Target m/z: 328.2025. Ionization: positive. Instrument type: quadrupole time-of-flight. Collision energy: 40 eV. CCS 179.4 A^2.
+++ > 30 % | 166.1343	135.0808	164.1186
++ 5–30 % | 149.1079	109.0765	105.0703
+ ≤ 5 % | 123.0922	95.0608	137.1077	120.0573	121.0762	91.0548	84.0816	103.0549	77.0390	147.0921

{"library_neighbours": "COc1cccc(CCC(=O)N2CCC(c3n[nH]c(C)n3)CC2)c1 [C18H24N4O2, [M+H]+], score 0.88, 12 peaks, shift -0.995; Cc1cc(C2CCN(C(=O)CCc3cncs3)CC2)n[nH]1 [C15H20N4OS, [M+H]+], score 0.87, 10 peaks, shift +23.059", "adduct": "[M+H]+", "neutral_mass": "327.1947", "formula": "C19H25N3O2", "diagnostic_ions": "91.0548 = benzyl/tropylium; 84.0816 = tetrahydropyridinium (piperidine type)", "smiles": "[nH]1nc(C)cc1C1CCN(C(=O)Cc2ccc(C)c(OC)c2)CC1", "name": "2-(3-methoxy-4-methylphenyl)-1-[4-(3-methyl-1H-pyrazol-5-yl)piperidin-1-yl]ethan-1-one"}
